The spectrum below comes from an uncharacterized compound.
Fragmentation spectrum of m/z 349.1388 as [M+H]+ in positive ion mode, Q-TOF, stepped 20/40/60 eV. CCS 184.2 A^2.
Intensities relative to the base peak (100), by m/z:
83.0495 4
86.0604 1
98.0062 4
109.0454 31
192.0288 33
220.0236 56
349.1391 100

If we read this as [M+H]+, the neutral should be 349.1388 - 1.0073 = 348.1315 Da.
formula_candidates=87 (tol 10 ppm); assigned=C18H21FN2O2S; error=+2.1 ppm; rdbe=9
With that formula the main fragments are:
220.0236 C11H7FNOS+, loss of C7H15NO
192.0288 C10H7FNS+, loss of C8H15NO2
109.0454 C7H6F+, loss of C11H16N2O2S; fluorobenzyl
98.0062 C4H4NS+, loss of C14H18FNO2
83.0495 C5H7O+, loss of C13H15FN2OS
Which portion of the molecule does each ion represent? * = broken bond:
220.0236 *C(=O)c1cnc(Cc2ccc(F)cc2)s1
192.0288 *c1cnc(Cc2ccc(F)cc2)s1
109.0454 *Cc1ccc(F)cc1
98.0062 *Cc1ncc(*)s1
Spectrum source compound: CCN(CC1CCOC1)C(=O)c1cnc(Cc2ccc(F)cc2)s1, C18H21FN2O2S.
Caveat: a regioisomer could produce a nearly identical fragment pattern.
